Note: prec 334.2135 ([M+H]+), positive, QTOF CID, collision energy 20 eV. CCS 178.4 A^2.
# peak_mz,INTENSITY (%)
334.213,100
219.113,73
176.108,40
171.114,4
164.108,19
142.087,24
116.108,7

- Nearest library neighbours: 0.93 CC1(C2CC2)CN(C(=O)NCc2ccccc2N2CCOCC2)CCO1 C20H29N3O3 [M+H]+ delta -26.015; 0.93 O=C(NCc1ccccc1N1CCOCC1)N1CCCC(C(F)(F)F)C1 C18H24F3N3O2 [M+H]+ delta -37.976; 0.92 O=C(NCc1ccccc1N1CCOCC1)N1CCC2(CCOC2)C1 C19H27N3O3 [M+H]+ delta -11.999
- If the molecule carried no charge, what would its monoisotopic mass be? 333.2052
- Top-ranked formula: C18H27N3O3
- Assign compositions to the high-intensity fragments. 219.113 C12H15N2O2+; 176.108 C11H14NO+; 171.114 C8H15N2O2+; 164.108 C10H14NO+; 142.087 C7H12NO2+; 116.108 C6H14NO+
- Anyone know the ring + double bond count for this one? 7
- Structure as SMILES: CC1(CO)CCCN1C(=O)NCc1ccccc1N1CCOCC1
